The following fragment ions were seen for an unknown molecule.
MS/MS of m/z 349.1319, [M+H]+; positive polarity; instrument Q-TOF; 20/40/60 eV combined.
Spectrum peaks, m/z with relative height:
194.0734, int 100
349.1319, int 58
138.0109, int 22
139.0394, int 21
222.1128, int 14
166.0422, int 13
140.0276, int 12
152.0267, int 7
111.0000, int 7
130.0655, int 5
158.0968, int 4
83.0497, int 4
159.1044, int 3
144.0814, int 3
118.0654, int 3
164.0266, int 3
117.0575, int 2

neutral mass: 348.1241
precursor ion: C18H22ClN2O3+
formula: C18H21ClN2O3
rdbe: 9
smiles: N(C(=O)c1oc(CO)cc1C)C1CCCN(c2ccccc2Cl)C1
